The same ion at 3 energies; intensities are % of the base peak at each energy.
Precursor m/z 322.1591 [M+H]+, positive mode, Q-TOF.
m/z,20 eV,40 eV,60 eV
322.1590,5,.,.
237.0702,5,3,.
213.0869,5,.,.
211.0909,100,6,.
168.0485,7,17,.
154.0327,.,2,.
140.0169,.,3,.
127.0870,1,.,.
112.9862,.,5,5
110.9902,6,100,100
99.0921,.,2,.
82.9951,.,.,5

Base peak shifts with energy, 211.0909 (C10H15N2OS+) first, then 110.9902 (C5H3OS+) at the top of the ramp.
{"fragments": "211.0909 C10H15N2OS+, 168.0485 C8H10NOS+, 110.9902 C5H3OS+", "formula": "C16H23N3O2S", "smiles": "O=C(NCC1CCC1)N1CCCN(C(=O)c2cccs2)CC1"}
